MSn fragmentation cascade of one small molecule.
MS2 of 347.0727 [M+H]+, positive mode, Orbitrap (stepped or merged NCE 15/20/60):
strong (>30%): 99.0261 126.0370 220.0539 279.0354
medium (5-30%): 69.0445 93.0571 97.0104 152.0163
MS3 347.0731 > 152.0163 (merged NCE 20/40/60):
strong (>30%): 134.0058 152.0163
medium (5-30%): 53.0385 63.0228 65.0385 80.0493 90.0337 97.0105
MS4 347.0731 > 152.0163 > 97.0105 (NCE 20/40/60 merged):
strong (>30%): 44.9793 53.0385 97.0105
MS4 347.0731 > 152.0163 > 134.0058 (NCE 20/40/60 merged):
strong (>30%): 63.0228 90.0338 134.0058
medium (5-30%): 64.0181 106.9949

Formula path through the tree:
C16H16ClN4OS+ -(C9H10ClN3)-> C7H6NOS+ -(C2HNO)-> C5H5S+
C16H16ClN4OS+ -(C9H10ClN3)-> C7H6NOS+ -(H2O)-> C7H4NS+
formula: C16H15ClN4OS
smiles: c1sccc1C(CNC(=O)Nc1ccccc1Cl)n1cccn1
